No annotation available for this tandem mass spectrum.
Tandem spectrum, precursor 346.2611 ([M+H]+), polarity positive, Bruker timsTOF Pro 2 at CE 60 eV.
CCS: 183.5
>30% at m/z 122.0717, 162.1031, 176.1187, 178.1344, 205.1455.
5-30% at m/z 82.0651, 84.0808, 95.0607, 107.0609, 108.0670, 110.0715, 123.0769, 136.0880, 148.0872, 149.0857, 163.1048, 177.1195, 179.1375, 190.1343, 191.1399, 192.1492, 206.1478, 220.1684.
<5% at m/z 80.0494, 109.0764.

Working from [M+H]+: M = 346.2611 - 1.0073 = 345.2538 Da.
The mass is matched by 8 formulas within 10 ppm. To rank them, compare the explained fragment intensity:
C19H31N5O +2.8 ppm, 85%
C17H36N3O2P -2.0 ppm, 30%
C18H35NO5 +6.7 ppm, 25%
C16H32FN5O2 -0.5 ppm, 20%
C19H31N5O (+2.8 ppm, RDBE 7) gives the best fit to the product ions.
Explaining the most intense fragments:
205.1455 C11H17N4+, loss of C8H15NO
178.1344 C10H16N3+, loss of C9H16N2O
176.1187 C10H14N3+, loss of C9H18N2O
162.1031 C9H12N3+, loss of C10H20N2O
122.0717 C6H8N3+, loss of C13H24N2O
Our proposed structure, N1(c2nc(C)cc(CN(C)CC3CCN(C(C)=O)C3)n2)CCCCC1, matches the formula C19H31N5O.
